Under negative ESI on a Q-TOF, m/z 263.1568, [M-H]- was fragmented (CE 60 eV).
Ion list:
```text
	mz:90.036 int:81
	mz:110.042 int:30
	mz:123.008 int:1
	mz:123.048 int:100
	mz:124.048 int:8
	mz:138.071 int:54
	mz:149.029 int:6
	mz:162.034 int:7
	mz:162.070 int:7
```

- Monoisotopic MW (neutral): 264.1638
- Formulas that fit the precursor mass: C15H21FN2O (+1.1 ppm), C17H25Cl (-1.5 ppm), C12H22F2N2O2 (-3.2 ppm), C8H18F2N8 (+6.9 ppm), C10H24N4O2S (+7.9 ppm); 9 CHNOPSFCl formulas within 10 ppm
- Best-fit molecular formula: C15H21FN2O
- Annotate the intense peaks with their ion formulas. 138.071 C8H9FN-, 123.048 C7H6FN-, 110.042 C6H5FN-
- Any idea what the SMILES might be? CCc1cc(NC(=O)C2CCN(C)CC2)ccc1F
